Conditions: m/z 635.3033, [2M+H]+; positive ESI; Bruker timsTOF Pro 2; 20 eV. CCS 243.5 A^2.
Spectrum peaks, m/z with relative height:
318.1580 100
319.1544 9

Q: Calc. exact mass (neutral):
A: 317.1488
Q: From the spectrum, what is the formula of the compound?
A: C15H19N5O3
